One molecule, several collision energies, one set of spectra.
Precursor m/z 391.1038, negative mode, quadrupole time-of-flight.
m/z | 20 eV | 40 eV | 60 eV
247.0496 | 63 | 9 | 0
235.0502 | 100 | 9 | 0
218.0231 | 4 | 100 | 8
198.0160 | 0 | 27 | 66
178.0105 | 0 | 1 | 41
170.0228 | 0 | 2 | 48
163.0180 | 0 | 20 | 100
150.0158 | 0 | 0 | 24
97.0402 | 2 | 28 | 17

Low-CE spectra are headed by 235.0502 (C9H7F4N2O-); high-CE spectra are headed by 163.0180 (C7H3F4-).
ADDUCT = [M+HCOO]-
FRAGMENTS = 247.0496 C10H7F4N2O-; 235.0502 C9H7F4N2O-; 218.0231 C9H4F4NO-; 178.0105 C9H2F2NO-; 170.0228 C8H3F3N-; 163.0180 C7H3F4-; 150.0158 C8H2F2N-; 97.0402 C4H5N2O-
FORMULA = C14H14F4N4O2
SMILES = Cc1noc(CCNC(=O)NCc2ccc(F)cc2C(F)(F)F)n1
